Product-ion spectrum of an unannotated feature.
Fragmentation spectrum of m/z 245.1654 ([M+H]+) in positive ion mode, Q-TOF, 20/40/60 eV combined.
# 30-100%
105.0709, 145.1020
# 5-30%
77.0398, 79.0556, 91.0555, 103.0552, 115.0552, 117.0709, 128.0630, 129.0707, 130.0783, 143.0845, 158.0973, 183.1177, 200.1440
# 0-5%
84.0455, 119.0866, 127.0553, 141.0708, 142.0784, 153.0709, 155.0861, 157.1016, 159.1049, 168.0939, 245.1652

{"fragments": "145.1020 C11H13+; 130.0783 C10H10+; 105.0709 C8H9+", "diagnostic_ions": "91.0555 = benzyl/tropylium; 77.0398 = phenyl", "formula": "C15H20N2O", "groups": "amide; secondary amine; benzene ring", "smiles": "Cc1ccc(C2CC(NC3(C(N)=O)CC3)C2)cc1"}
